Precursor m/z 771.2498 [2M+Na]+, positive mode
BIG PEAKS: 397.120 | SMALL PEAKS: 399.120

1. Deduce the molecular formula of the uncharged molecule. C19H22N2O4S
2. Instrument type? Bruker timsTOF Pro 2
3. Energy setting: 20 eV
4. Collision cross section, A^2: 259.9
